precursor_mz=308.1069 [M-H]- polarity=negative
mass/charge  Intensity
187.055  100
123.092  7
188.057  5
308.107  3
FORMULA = C14H19N3O3S
FRAGMENTS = 187.055 C7H11N2O2S-; 123.092 C7H11N2-
SMILES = CCn1nc(C)c(S(=O)(=O)Nc2c(C)cccc2O)c1C
INSTRUMENT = Bruker timsTOF Pro 2
COLLISION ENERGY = 20 eV
CCS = 165.3
